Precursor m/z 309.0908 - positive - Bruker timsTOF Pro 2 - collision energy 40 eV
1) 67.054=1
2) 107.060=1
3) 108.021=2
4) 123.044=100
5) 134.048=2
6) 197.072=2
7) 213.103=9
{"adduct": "[M+H]+", "formula": "C14H16N2O4S", "rdbe": "8", "smiles": "CCc1ccc(C(=O)Nc2ccccc2NS(C)(=O)=O)o1"}
